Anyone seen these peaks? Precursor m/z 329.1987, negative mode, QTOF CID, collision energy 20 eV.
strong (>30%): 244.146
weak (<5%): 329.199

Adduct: [M-H]-. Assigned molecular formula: C18H26N4O2. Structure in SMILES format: CCCNC(=O)OCC1CCCCN1Cc1ccc2cn[nH]c2c1. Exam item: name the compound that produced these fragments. {1-[(1H-indazol-6-yl)methyl]piperidin-2-yl}methyl N-propylcarbamate.
